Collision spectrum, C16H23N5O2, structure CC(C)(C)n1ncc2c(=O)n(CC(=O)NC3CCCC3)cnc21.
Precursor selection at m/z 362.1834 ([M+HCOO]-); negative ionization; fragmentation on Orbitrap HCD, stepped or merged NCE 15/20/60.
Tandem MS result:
# m/z height
44.998 1.00
149.046 0.13
191.093 0.09
205.108 0.10
316.178 0.47
